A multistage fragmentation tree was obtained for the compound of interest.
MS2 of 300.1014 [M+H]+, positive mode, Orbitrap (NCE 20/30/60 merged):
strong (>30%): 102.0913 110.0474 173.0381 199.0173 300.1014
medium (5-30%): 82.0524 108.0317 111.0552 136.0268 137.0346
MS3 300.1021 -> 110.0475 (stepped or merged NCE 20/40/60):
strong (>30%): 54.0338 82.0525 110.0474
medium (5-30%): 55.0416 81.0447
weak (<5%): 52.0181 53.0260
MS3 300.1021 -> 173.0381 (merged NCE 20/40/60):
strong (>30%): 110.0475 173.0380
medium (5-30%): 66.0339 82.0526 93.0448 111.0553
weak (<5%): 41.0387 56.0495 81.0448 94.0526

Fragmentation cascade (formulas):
C12H18N3O4S+ -(C7H12NO3S)-> C5H6N2O+
C12H18N3O4S+ -(C6H9NO2)-> C6H9N2O2S+
{"formula": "C12H17N3O4S", "smiles": "CS(=O)(=O)c1ccc(NC(=O)NC2CCOCC2)cn1"}
